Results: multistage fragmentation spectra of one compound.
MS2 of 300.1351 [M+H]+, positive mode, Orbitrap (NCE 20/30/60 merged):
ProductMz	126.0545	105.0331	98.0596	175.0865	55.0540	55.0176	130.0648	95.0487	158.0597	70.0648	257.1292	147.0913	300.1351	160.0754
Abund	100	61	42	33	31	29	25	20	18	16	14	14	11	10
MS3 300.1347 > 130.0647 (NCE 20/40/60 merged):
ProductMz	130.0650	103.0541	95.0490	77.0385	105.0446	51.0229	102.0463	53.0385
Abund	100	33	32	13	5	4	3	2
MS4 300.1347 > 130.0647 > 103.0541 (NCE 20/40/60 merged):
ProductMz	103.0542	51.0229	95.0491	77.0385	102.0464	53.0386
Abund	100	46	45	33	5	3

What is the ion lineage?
C16H18N3O3+ -(C7H10N2O3)-> C9H8N+ -(CHN)-> C8H7+
Formula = C16H17N3O3
Smiles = Cc1noc(-c2ccccc2)c1NC(=O)C1CCNC(=O)C1
